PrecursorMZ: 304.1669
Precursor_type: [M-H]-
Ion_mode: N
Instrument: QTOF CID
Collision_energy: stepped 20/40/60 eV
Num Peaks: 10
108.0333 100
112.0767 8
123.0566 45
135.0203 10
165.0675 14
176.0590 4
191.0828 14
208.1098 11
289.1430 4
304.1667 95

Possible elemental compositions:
C16H23N3O3 (+0.8 ppm), C11H23F4N3O2 (+5.0 ppm), C14H20FN7 (-7.4 ppm); 15 CHNOPSFCl formulas within 10 ppm
Which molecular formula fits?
C16H23N3O3
Which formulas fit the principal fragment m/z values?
208.1098 C10H14N3O2-, 191.0828 C10H11N2O2-, 165.0675 C8H9N2O2-, 123.0566 C6H7N2O-, 108.0333 C5H4N2O-
Detected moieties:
amide; methoxy; pyridine
Tentative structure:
COc1ccc(NC(=O)CC(C)NC(=O)C2CCCC2)cn1
